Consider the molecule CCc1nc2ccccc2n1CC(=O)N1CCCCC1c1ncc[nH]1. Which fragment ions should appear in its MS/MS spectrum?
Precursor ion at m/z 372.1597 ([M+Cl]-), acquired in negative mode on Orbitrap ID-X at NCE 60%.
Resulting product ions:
(41.9980 542), (106.0530 94), (133.0765 148), (143.0606 106), (144.0686 248), (150.1029 999), (157.0764 287), (185.0716 136)
